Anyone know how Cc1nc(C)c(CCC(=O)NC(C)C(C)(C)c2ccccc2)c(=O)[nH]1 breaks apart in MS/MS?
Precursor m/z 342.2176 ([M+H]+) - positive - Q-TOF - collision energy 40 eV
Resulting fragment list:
{(179.082,1000) <C9H11N2O2+>, (151.087,854) <C8H11N2O+>, (137.071,234) <C7H9N2O+>, (96.045,139) <C5H6NO+>, (91.055,94), (105.070,79) <C8H9+>, (110.061,47) <C6H8NO+>, (178.098,41) <C9H12N3O+>}
CCS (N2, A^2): 185.3
